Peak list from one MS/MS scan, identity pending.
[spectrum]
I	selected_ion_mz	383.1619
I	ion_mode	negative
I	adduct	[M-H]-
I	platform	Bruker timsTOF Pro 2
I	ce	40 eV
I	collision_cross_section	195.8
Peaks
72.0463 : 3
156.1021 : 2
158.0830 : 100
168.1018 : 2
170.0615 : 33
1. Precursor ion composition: C21H23N2O5-
2. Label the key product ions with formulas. 170.0615 C11H8NO-; 158.0830 C7H12NO3-
3. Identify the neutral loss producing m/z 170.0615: C10H15NO4
4. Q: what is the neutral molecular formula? C21H24N2O5
5. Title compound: 2-{3-[(naphthalen-2-yl)formamido]-N-(oxan-4-yl)propanamido}acetic acid
6. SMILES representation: O=C(O)CN(C(=O)CCNC(=O)c1ccc2ccccc2c1)C1CCOCC1
